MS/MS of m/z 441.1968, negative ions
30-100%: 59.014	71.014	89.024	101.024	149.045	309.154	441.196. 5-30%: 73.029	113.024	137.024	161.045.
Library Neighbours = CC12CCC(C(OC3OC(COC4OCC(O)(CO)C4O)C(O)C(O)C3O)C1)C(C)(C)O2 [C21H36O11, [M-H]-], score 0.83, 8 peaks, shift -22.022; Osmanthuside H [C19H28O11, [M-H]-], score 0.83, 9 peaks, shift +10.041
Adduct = [M-H]-
Formula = C18H34O12
Diagnostic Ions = 113.024 = hexuronic-acid or hexose ring fragment; 59.014 = acetate or sugar cross-ring ion
Rdbe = 2
Class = Lipids and lipid-like molecules > Fatty Acyls > Fatty acyl glycosides
Smiles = CC(C)C(O)(CO)CCOC1OC(COC2OCC(O)(CO)C2O)C(O)C(O)C1O
Instrument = Orbitrap ID-X
Collision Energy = merged NCE 20/30/60
